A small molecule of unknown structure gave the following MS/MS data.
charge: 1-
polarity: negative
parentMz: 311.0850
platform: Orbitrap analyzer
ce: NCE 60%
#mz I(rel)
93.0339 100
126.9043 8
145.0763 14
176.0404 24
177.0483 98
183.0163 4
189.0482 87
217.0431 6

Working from [M-H]-: M = 311.0850 + 1.0073 = 312.0923 Da.
Only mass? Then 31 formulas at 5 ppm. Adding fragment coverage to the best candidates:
C10H13FN8OS +1.8 ppm, 96%
C16H18ClFO3 -1.8 ppm, 92%
C17H16N2O2S -3.1 ppm, 96%
C11H15F3N2O5 -3.3 ppm, 92%
C8H18FN6O2PS -3.5 ppm, 96%
Tied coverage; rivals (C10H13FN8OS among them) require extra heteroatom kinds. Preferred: C17H16N2O2S, -3.1 ppm, RDBE 11.
What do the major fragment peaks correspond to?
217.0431 C11H9N2OS-, loss of C6H6O
189.0482 C10H9N2S-, loss of C7H6O2
177.0483 C9H9N2S-, loss of C8H6O2
176.0404 C9H8N2S-, loss of C8H7O2
145.0763 C9H9N2-, loss of C8H6O2S
93.0339 C6H5O-, loss of C11H10N2OS
Observed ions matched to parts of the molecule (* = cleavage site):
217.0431 *C(=O)CSc1nc2cc(C)c(C)cc2[nH]1
189.0482 *CSc1nc2cc(C)c(C)cc2[nH]1
177.0483 *Sc1nc2cc(C)c(C)cc2[nH]1
176.0404 *Sc1nc2cc(C)c(C)cc2[nH]1
All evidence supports C17H16N2O2S with the connectivity Cc1cc2nc(SCC(=O)c3ccc(O)cc3)[nH]c2cc1C.
